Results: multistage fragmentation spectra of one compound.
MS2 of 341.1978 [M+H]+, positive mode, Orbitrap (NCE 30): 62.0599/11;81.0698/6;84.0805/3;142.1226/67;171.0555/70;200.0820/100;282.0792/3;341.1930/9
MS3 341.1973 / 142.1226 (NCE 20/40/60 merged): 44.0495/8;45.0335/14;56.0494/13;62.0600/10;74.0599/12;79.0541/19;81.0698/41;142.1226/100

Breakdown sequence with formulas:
C19H25N4O2+, minus C11H9N3O gives C8H16NO+
Assigned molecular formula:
C19H24N4O2
Canonical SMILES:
Cn1cc(NC(=O)N2CCOC3(CCCC3)C2)c(-c2ccccc2)n1
